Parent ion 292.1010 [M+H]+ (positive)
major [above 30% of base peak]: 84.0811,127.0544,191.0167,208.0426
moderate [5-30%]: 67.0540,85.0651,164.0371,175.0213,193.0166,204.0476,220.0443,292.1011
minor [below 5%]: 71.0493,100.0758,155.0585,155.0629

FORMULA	C15H17NO3S
FRAGMENTS	191.0167 C10H7O2S+, 127.0544 C10H7+, 84.0811 C5H10N+
SMILES	S(=O)(=O)(NCC1CCCO1)c1ccc2ccccc2c1
INSTRUMENT	Bruker timsTOF Pro 2
COLLISION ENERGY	20 eV
CCS	165.1
